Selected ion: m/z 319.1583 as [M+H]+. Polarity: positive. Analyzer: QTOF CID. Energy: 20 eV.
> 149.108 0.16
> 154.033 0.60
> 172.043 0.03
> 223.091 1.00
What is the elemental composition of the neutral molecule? C16H22N4OS. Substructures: amide; pyrrolidine; pyrazole; thiazole. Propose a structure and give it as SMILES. c1(C(=O)N2CCCC2c2cn(C)nc2C)csc(C(C)C)n1.
